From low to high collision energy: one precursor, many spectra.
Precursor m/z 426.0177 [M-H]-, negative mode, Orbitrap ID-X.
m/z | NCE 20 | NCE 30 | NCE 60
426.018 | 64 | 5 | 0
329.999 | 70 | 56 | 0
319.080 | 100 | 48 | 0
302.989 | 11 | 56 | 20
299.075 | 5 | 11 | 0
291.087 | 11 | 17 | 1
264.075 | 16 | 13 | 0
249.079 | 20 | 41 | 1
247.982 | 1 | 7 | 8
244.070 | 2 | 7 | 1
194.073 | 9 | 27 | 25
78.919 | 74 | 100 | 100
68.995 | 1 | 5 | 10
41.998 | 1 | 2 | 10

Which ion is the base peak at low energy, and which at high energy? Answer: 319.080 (C15H10F3N4O-) and 78.919 (Br-), respectively.
fragments: 329.999 C13H9BrN5O-, 319.080 C15H10F3N4O-, 302.989 C12H8BrN4O-, 299.075 C15H9F2N4O-, 291.087 C14H10F3N4-, 264.075 C13H9F3N3-, 249.079 C14H9N4O-, 78.919 Br-
formula: C16H13BrF3N5O
smiles: N#CCNC(=O)c1nn2c(c1Br)NC(c1ccccc1)CC2C(F)(F)F
